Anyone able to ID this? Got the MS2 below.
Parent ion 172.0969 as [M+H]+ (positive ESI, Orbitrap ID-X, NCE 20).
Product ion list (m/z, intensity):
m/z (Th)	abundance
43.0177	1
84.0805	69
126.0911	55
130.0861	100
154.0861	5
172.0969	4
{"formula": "C8H13NO3", "groups": "carboxylic acid, amide, piperidine", "smiles": "CC(=O)N1CCCCC1C(=O)O"}
